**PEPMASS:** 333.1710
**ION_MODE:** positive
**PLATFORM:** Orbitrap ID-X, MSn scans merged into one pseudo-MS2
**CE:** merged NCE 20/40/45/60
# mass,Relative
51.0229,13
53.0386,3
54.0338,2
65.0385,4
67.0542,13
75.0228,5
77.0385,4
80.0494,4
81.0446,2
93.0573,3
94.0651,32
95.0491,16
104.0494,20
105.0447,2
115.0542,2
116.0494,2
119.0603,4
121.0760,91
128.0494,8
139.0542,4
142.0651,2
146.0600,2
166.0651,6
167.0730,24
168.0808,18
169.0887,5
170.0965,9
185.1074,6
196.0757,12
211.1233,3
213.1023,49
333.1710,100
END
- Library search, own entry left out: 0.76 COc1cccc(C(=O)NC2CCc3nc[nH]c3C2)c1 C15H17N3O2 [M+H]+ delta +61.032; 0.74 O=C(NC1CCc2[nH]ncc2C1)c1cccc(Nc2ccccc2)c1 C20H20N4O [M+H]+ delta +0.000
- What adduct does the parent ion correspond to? [M+H]+
- What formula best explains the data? C20H20N4O
- Determine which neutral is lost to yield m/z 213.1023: C7H8N2
- Which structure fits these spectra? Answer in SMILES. O=C(NC1CCc2nc[nH]c2C1)c1cc(C2CC2)nc2ccccc12
